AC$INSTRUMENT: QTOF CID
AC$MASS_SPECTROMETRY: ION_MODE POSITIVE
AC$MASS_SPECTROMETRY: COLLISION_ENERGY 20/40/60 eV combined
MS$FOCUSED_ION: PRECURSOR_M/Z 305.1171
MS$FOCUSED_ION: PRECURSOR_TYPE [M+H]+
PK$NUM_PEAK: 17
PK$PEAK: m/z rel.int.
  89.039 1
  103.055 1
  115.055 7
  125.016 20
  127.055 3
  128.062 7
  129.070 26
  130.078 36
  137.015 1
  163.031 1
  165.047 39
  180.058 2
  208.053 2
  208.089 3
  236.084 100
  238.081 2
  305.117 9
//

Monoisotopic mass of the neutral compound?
304.1091
Ion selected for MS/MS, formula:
C15H18ClN4O+
Fragment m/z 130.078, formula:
C10H10+
What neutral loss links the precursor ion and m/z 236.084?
C2H3N3
Are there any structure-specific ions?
125.016 = chlorobenzyl
Which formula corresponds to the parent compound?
C15H17ClN4O
Q: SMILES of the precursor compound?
n1(CCC(=O)N2CCC(c3cccc(Cl)c3)C2)ccnn1
